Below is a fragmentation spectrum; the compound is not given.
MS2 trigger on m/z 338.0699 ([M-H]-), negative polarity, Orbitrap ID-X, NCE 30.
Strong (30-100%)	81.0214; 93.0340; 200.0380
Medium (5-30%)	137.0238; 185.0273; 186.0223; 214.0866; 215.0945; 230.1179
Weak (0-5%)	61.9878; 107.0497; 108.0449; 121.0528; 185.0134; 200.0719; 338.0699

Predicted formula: C15H17NO6S
Top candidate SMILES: c1(C(=O)O)cc(CNS(=O)(=O)c2ccc(OC)c(C)c2)oc1C
